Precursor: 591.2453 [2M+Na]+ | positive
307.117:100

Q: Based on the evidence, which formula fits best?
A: C15H16N4O2
Q: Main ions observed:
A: 307.117 C15H16N4NaO2+
Q: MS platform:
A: Bruker timsTOF Pro 2
Q: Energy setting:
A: 20 eV
Q: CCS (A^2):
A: 246.9
